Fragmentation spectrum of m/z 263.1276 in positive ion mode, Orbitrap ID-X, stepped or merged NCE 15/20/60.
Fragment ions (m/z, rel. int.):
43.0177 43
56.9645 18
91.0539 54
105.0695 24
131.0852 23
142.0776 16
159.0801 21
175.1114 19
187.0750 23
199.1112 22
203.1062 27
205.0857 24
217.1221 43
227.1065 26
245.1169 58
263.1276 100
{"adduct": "[M+H-H2O]+", "formula": "C15H20O5", "smiles": "C=C1C(=O)OC2OC3(C)CCC4C(C)CCC1C24OO3", "name": "Artemisitene", "main_family": "Asteraceae"}
